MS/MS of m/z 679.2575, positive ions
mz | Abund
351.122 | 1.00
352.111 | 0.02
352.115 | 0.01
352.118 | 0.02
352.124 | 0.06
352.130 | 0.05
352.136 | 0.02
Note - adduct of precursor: [2M+Na]+. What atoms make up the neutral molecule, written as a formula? C17H17FN4O2. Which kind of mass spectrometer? Bruker timsTOF Pro 2. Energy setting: 20/40/60 eV combined. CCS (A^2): 264.5.
